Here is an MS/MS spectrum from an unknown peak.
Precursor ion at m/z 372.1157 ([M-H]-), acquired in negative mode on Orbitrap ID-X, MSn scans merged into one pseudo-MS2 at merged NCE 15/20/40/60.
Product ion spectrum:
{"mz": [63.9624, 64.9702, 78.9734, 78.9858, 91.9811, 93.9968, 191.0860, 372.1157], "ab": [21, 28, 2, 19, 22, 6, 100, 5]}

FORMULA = C16H24ClN3O3S
GROUPS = sulfonamide; urea; benzene ring; piperidine; aryl chloride
SMILES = CS(=O)(=O)NCC1CCCCN1C(=O)NCCc1ccc(Cl)cc1
